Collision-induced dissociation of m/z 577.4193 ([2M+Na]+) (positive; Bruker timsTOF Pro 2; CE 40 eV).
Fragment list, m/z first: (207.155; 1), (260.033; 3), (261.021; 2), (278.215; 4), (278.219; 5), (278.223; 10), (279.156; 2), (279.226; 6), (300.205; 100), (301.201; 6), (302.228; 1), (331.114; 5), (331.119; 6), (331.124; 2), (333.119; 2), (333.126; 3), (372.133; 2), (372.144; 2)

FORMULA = C16H27N3O
